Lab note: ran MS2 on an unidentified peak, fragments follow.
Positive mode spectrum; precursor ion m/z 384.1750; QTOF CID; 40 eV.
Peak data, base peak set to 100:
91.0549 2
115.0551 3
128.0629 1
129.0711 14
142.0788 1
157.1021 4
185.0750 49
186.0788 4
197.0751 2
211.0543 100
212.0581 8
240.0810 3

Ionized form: [M+H]+. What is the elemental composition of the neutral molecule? C21H25N3O2S. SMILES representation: s1c(C2CCOCC2)cnc1NC(=O)N1CC2(CCC2)C1c1ccccc1.
